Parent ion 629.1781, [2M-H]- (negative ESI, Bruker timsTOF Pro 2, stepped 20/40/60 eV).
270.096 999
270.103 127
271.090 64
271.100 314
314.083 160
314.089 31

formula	C17H17NO3S
precursor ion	C34H33N2O6S2-
fragments	270.096 C16H16NOS-
smiles	CN(C(=O)c1ccc(C(=O)O)s1)C1CCc2ccccc2C1
